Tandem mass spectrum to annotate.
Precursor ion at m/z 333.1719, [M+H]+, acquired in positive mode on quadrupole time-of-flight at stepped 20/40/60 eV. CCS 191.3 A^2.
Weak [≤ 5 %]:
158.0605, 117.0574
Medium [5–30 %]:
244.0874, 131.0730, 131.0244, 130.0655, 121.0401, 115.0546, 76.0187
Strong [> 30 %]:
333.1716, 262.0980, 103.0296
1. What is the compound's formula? C20H20N4O
2. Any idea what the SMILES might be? N#Cc1ccc(C(=O)N2CCc3c(CN4CCCC4)cccc32)nc1
3. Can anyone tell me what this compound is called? 6-{4-[(pyrrolidin-1-yl)methyl]-2,3-dihydro-1H-indole-1-carbonyl}pyridine-3-carbonitrile
